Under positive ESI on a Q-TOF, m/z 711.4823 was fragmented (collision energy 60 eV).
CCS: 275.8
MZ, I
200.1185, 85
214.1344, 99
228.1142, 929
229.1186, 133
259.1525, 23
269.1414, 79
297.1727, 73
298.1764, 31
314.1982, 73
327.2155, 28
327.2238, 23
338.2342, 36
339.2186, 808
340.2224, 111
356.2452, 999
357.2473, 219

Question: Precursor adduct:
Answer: [2M+H]+
Question: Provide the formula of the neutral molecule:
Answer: C20H29N5O
Question: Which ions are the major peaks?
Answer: 356.2452 C20H30N5O+, 339.2186 C20H27N4O+, 338.2342 C20H28N5+, 314.1982 C17H24N5O+, 297.1727 C17H21N4O+, 269.1414 C15H17N4O+, 228.1142 C13H14N3O+, 200.1185 C12H14N3+
Question: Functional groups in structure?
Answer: amide; primary amine; pyridine; piperidine; pyrazole
Question: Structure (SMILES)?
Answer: CC(N)C1CCCN(C(=O)c2cc(C3CC3)nc3c2cnn3C(C)C)C1
Question: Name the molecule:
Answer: 1-{1-[6-cyclopropyl-1-(propan-2-yl)-1H-pyrazolo[3,4-b]pyridine-4-carbonyl]piperidin-3-yl}ethan-1-amine
